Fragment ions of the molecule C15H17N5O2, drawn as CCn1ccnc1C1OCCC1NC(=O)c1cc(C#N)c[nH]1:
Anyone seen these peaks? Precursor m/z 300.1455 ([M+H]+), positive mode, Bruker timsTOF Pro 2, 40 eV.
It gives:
strong (>30%): 152.119 [C8H14N3+] 164.119 [C9H14N3+]
medium (5-30%): 97.076 [C5H9N2+] 109.077 [C6H9N2+] 123.092 [C7H11N2+] 135.092 [C8H11N2+] 136.090 137.072 [C7H9N2O+] 137.108 [C8H13N2+] 182.130 [C9H16N3O+] 190.098 [C10H12N3O+]
weak (<5%): 86.061 [C4H8NO+] 111.092 [C6H11N2+] 119.025 [C6H3N2O+] 134.073 [C7H8N3+]
